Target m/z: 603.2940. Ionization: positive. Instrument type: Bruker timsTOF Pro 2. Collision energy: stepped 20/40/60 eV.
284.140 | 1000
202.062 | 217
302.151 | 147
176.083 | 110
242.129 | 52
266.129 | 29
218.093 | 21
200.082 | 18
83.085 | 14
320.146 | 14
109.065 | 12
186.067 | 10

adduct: [2M+H]+
formula: C16H19N3O3
fragments: 302.151 C16H20N3O3+; 284.140 C16H18N3O2+; 242.129 C14H16N3O+; 202.062 C10H8N3O2+; 176.083 C9H10N3O+
smiles: O=C(CC1(O)CCCC1)Nc1cccc(-n2cc[nH]c2=O)c1
